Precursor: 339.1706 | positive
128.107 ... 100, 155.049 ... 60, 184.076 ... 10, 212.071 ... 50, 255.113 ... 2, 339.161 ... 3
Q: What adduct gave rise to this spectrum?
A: [M+H]+
Q: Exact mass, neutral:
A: 338.1630
Q: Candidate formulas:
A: C20H22N2O3 (+0.8 ppm), C15H31ClN2S2 (+4.7 ppm), C10H20F6N6 (-6.0 ppm), C10H23ClF4N6 (+7.2 ppm); 45 CHNOPSFCl formulas within 10 ppm
Q: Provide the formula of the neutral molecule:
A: C20H22N2O3
Q: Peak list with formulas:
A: 212.071 C13H10NO2+, 184.076 C12H10NO+, 155.049 C11H7O+, 128.107 C7H14NO+
Q: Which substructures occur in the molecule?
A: amide; benzene ring; morpholine
Q: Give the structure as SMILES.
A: O=C(NCC(=O)N1CCOCC12CCC2)c1ccc2ccccc2c1
Q: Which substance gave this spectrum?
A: N-(2-{8-oxa-5-azaspiro[3.5]nonan-5-yl}-2-oxoethyl)naphthalene-2-carboxamide
Q: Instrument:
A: Bruker timsTOF Pro 2
Q: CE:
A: 20 eV
Q: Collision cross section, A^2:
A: 261.2
